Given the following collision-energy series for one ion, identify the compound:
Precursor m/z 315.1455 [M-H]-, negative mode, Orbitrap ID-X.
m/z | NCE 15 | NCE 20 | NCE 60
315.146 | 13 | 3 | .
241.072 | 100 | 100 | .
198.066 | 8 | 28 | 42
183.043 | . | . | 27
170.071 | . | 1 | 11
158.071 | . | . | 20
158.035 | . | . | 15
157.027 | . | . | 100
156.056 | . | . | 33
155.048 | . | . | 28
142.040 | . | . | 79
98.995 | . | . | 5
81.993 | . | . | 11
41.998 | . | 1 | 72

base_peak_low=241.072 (C12H9N4O2-); base_peak_high=157.027 (C8H3N3O-)
Q: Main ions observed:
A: 241.072 C12H9N4O2-; 198.066 C11H8N3O-; 183.043 C10H5N3O-; 170.071 C10H8N3-; 158.071 C9H8N3-; 158.035 C8H4N3O-; 157.027 C8H3N3O-; 156.056 C9H6N3-
Q: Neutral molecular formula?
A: C16H20N4O3
Q: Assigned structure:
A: N#Cc1ccc2c(c1)NC(C)C(NC(=O)OC(C)(C)C)C(=O)N2
